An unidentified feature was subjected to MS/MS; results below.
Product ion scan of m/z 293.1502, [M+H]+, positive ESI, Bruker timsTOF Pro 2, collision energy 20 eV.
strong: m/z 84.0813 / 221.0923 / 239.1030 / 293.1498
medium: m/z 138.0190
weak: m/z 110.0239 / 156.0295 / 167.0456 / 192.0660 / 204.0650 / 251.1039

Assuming [M+H]+, subtracting the adduct gives 293.1502 - 1.0073 = 292.1429 Da for the neutral.
Candidates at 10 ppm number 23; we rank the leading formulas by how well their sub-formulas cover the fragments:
C15H20N2O4 +2.1 ppm, 99%
C13H22F2N2OS +2.9 ppm, 98%
C8H20N8O2S -0.2 ppm, 69%
C10H21ClN6O2 +5.0 ppm, 54%
Equal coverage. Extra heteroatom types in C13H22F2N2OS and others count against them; C15H20N2O4 stands (+2.1 ppm, RDBE 7).
Formulas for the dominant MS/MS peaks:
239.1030 C11H15N2O4+, loss of C4H6
221.0923 C11H13N2O3+, loss of C4H8O
167.0456 C7H7N2O3+, loss of C8H14O
138.0190 C6H4NO3+, loss of C9H17NO
84.0813 C5H10N+, loss of C10H11NO4; tetrahydropyridinium (piperidine type)
Substructure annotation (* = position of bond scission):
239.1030 *OC1CCCN(C(=O)c2cc(O)cc(O)n2)C1
221.0923 *C1CCCN(C(=O)c2cc(O)cc(O)n2)C1
138.0190 *C(=O)c1cc(O)cc(O)n1
84.0813 *C1CCCN(*)C1
The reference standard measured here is 6-[3-(cyclopropylmethoxy)piperidine-1-carbonyl]pyridine-2,4-diol, C15H20N2O4, O=C(c1cc(O)cc(O)n1)N1CCCC(OCC2CC2)C1.
